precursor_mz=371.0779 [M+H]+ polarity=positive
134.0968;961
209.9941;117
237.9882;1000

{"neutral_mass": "370.0696", "formula": "C17H14ClF3N2O2", "groups": "amide; benzene ring; pyridine; trifluoromethyl; aryl chloride", "smiles": "O=C(Cn1cc(C(F)(F)F)cc(Cl)c1=O)N1CCc2ccccc2C1", "instrument": "Bruker timsTOF Pro 2", "collision_energy": "20 eV", "ccs": "180.1"}
